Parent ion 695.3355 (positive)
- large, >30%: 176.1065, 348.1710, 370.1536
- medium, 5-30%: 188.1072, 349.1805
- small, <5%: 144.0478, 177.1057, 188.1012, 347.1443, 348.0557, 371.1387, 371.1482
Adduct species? [2M+H]+. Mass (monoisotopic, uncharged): 347.1634. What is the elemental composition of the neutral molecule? C21H21N3O2. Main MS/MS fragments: 348.1710 C21H22N3O2+; 188.1072 C12H14NO+; 176.1065 C11H14NO+. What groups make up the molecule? amide; lactam; nitrile; benzene ring. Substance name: 3-cyano-4-methyl-N-{[(2R,3S)-1-methyl-5-oxo-2-phenylpyrrolidin-3-yl]methyl}benzamide. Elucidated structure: c1c(C(=O)NCC2CC(=O)N(C)C2c2ccccc2)ccc(C)c1C#N. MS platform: Bruker timsTOF Pro 2. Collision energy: 40 eV. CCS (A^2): 265.6.
